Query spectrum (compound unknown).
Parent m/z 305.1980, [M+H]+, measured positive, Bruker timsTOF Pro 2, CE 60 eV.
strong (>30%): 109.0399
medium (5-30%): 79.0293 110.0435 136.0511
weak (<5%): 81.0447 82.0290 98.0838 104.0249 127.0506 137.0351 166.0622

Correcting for [M+H]+, the parent compound comes out at 305.1980 - 1.0073 = 304.1907 Da.
The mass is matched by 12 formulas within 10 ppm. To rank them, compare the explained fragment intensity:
C16H24N4O2 +2.6 ppm, 96%
C11H25ClN8 +5.4 ppm, 90%
C9H21FN10O +7.7 ppm, 83%
Top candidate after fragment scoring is C16H24N4O2 at +2.6 ppm with RDBE 7.
Interpretation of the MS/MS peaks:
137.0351 C6H5N2O2+, loss of C10H20N2
136.0511 C6H6N3O+, loss of C10H19NO
109.0399 C5H5N2O+, loss of C11H20N2O
82.0290 C4H4NO+, loss of C12H21N3O
79.0293 C4H3N2+, loss of C12H22N2O2
Matched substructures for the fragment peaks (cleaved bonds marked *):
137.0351 *C(=O)c1cncc(OC)n1
109.0399 *c1cncc(OC)n1
79.0293 *c1cncc(*)n1
Top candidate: 1-(cyclobutylmethyl)-4-(6-methoxypyrazine-2-carbonyl)-1,4-diazepane, C16H24N4O2, SMILES COc1cncc(C(=O)N2CCCN(CC3CCC3)CC2)n1
